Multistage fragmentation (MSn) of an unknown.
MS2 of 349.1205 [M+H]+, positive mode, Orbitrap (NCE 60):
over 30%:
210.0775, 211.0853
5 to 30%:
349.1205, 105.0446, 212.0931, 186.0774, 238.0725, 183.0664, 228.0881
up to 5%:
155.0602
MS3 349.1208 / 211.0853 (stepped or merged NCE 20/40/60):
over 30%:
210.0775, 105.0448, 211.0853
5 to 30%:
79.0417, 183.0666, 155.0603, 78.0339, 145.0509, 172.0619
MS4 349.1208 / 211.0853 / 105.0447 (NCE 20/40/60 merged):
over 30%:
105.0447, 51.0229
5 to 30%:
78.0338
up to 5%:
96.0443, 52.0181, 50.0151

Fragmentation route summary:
C18H14FN6O+, minus C7H5FNO gives C11H9N5+
{"formula": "C18H13FN6O", "smiles": "Cc1c(C(=O)Nc2ccc(F)cc2)cnc2nc(-c3cccnc3)nn12"}
